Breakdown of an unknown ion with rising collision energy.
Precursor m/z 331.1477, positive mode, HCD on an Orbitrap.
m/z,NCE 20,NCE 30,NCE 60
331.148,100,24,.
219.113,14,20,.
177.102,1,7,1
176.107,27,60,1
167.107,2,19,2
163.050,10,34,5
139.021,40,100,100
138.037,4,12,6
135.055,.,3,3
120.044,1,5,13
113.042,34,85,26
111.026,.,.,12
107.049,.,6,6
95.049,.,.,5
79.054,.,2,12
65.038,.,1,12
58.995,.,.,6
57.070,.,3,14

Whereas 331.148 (C18H23N2O2S+) is the most intense fragment under gentle conditions, 139.021 (C7H7OS+) prevails under harsh ones.
Question: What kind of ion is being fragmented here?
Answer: [M+H]+
Question: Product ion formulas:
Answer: 219.113 C12H15N2O2+, 176.107 C11H14NO+, 163.050 C8H7N2O2+, 139.021 C7H7OS+, 138.037 C7H8NS+, 120.044 C7H6NO+, 113.042 C6H9S+, 111.026 C6H7S+
Question: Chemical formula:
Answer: C18H22N2O2S
Question: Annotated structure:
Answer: CCCCOc1cccc(C=NNC(=O)c2csc(C)c2C)c1
